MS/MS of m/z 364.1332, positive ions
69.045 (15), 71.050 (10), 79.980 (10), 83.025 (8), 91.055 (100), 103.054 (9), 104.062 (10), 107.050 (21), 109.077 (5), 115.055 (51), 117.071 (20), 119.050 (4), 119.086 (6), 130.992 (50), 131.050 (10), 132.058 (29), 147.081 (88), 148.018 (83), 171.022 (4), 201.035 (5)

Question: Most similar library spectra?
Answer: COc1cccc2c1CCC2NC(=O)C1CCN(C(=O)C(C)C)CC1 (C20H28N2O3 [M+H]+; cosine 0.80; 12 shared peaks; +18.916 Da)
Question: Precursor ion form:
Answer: [M+H]+
Question: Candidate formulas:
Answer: C17H21N3O4S (+1.8 ppm), C16H23ClFNO5 (+2.9 ppm), C13H20F2N5O3P (-3.5 ppm); 93 CHNOPSFCl formulas within 10 ppm
Question: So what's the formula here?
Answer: C17H21N3O4S
Question: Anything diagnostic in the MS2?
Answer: 91.055 = benzyl/tropylium
Question: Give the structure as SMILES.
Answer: COc1cccc2c1CCC2NS(=O)(=O)c1cnn(C2CCOC2)c1
Question: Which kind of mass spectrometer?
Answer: Bruker timsTOF Pro 2
Question: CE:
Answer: 60 eV
Question: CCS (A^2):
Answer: 179.3
